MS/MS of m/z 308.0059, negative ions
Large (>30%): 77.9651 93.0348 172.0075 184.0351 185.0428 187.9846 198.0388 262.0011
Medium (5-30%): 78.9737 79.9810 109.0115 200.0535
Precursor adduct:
[M-H]-
Suggest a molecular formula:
C13H11NO4S2
What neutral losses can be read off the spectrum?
CH2O2 (formic acid (or H2O + CO)) to 262.0011
Connectivity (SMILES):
NS(=O)(=O)c1ccc(Sc2ccccc2C(=O)O)cc1
Instrument:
Bruker timsTOF Pro 2
Energy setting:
40 eV
CCS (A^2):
159.4
